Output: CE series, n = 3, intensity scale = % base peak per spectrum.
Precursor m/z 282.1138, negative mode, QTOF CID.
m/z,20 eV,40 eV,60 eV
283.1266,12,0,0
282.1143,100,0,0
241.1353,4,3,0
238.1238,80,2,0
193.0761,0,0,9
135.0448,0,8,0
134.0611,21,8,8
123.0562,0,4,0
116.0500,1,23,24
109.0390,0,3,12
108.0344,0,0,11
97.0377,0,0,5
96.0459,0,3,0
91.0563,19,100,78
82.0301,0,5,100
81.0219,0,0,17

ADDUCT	[M-H]-
FRAGMENTS	238.1238 C16H16NO-; 134.0611 C8H8NO-; 116.0500 C8H6N-; 91.0563 C7H7-
FORMULA	C17H17NO3
NAME	3-{2-[(2-methylphenyl)formamido]ethyl}benzoic acid
SMILES	Cc1ccccc1C(=O)NCCc1cccc(C(=O)O)c1
